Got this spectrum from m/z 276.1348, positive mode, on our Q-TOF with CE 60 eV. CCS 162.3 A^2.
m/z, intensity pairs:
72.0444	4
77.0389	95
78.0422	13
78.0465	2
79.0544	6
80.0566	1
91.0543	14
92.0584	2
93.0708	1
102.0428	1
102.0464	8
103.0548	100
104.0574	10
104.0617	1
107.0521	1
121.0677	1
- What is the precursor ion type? [M+H]+
- Mass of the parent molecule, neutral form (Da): 275.1270
- Assign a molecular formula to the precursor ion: C14H18N3O3+
- MS2 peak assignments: 103.0548 C8H7+; 102.0464 C8H6+; 91.0543 C7H7+; 79.0544 C6H7+; 77.0389 C6H5+
- Ion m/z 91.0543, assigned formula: C7H7+
- What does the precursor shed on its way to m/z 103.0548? C6H11N3O3
- Characteristic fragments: 91.0543 = benzyl/tropylium; 77.0389 = phenyl
- Candidate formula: C14H17N3O3
- RDBE: 8
- Key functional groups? alcohol, urea, benzene ring
- Structure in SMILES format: Cc1noc(C)c1NC(=O)NC(CO)c1ccccc1
